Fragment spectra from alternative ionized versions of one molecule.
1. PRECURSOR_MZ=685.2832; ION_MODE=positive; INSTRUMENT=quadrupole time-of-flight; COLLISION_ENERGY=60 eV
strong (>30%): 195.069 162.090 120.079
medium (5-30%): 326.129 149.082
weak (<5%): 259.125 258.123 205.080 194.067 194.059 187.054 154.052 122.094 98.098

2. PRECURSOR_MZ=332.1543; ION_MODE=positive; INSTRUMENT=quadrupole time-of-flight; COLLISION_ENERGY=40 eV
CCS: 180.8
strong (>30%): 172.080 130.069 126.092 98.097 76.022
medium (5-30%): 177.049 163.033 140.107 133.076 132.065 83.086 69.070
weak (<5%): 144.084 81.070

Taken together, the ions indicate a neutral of 331.1470 from 685.2832 as [2M+Na]+, 331.1470 from 332.1543 as [M+H]+.
Question: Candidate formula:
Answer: C16H21N5OS
Question: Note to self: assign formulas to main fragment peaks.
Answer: from the [M+H]+ precursor, 172.080 C8H14NOS+, 130.069 C6H12NS+, 126.092 C7H12NO+, 98.097 C6H12N+, 76.022 C2H6NS+
Question: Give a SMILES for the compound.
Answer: Cc1cccc(-n2nnnc2SCC(=O)N2CCCCCC2)c1
Question: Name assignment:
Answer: 1-(azepan-1-yl)-2-{[1-(3-methylphenyl)-1H-1,2,3,4-tetrazol-5-yl]sulfanyl}ethan-1-one
